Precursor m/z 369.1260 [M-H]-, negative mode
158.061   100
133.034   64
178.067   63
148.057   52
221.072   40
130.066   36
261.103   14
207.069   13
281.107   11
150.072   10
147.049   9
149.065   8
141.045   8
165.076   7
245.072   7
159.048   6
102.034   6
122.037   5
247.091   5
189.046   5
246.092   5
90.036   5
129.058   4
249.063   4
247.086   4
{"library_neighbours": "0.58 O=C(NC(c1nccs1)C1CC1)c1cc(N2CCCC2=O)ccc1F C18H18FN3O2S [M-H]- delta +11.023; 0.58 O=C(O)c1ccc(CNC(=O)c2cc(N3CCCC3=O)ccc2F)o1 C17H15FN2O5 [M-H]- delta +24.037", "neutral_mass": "370.1329", "formula": "C20H19FN2O4", "precursor_ion": "C20H18FN2O4-", "smiles": "CN(Cc1ccc(C(=O)O)cc1)C(=O)c1cc(N2CCCC2=O)ccc1F", "instrument": "Bruker timsTOF Pro 2", "collision_energy": "60 eV", "ccs": "181.6"}
